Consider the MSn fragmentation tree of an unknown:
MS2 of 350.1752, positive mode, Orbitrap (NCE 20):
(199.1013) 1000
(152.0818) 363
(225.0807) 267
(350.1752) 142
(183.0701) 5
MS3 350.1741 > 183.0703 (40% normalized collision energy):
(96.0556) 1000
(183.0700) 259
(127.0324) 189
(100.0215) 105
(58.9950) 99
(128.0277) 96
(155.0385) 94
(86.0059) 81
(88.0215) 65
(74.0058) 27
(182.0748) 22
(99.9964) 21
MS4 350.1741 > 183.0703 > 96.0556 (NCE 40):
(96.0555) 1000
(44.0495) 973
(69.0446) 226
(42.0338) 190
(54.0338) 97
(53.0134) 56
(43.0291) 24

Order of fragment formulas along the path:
C15H24N7OS+ -(C8H13N3O)-> C7H11N4S+ -(C3H5NS)-> C4H6N3+
ADDUCT: [M+H]+
FORMULA: C15H23N7OS
SMILES: CCc1nsc(N2CCN(C(=O)Nc3cn(C)nc3CC)CC2)n1
